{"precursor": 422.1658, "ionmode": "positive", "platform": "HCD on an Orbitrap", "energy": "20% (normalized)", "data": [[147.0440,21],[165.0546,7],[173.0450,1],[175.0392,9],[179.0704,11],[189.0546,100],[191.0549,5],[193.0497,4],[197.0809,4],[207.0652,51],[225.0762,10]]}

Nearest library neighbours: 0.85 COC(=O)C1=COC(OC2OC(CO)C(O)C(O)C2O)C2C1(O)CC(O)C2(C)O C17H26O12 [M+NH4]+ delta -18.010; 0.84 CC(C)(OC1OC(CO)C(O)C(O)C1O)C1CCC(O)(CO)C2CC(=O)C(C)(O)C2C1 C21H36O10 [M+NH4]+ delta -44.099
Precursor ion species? [M+NH4]+
Formulas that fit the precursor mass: C19H27ClFO4P (+0.1 ppm), C13H20F4N4O6 (+0.2 ppm), C17H24O11 (+0.3 ppm), C17H15F3N8O (-0.3 ppm); 81 CHNOPSFCl formulas within 5 ppm
Anyone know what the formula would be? C17H24O11
Give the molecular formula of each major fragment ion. 207.0652 C11H11O4+, 189.0546 C11H9O3+, 147.0440 C9H7O2+
How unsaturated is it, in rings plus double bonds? 6
Compound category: Prenol lipids / Terpene glycosides
Biosynthetic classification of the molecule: Terpenoids; Monoterpenoids
What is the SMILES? C(=O)(OC)C1=COC(OC2OC(CO)C(O)C(O)C2O)C2C(CO)=CCC12O
Give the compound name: Theviridoside
Typical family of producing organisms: Apocynaceae
